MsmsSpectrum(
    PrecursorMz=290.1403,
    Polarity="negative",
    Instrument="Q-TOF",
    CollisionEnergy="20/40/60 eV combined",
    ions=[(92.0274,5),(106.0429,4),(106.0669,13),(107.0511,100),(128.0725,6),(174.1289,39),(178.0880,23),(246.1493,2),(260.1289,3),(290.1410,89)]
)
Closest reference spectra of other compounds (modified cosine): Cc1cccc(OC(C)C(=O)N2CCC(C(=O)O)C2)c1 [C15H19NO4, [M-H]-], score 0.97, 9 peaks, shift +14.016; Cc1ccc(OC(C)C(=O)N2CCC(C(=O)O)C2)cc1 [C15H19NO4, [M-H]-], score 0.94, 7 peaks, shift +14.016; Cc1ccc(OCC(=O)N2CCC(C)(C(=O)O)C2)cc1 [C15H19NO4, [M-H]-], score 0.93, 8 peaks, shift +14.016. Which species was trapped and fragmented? [M-H]-. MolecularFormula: C16H21NO4. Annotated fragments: 178.0880 C10H12NO2-; 174.1289 C12H16N-; 128.0725 C6H10NO2-; 107.0511 C7H7O-; 106.0669 C7H8N-. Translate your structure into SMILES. C1CN(C(=O)C(C)Oc2cccc(C)c2)CC1(C)C(=O)O.
